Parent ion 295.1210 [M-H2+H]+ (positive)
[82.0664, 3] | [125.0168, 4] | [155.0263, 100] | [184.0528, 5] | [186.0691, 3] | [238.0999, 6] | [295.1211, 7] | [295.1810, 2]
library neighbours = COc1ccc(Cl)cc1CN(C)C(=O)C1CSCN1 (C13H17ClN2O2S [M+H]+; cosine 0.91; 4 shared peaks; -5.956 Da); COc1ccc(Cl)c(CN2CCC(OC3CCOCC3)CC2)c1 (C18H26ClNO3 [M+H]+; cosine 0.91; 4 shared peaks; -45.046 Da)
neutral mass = 296.1292
formula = C15H21ClN2O2
fragments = 238.0999 C13H17ClNO+; 184.0528 C9H11ClNO+; 155.0263 C8H8ClO+; 125.0168 C7H6Cl+; 82.0664 C5H8N+
smiles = COc1ccc(Cl)cc1CN(C)C(=O)C1(C)CCNC1
instrument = Bruker timsTOF Pro 2
collision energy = 20 eV
ccs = 170.4
